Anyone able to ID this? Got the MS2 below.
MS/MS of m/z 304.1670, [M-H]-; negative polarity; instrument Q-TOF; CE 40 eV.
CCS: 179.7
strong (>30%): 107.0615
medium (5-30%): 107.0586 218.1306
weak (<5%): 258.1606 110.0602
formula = C16H23N3O3
smiles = C(=O)(Nc1ccc(C)cn1)C1CCN(C(CC)C(=O)O)CC1
name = 2-{4-[(5-methylpyridin-2-yl)carbamoyl]piperidin-1-yl}butanoic acid
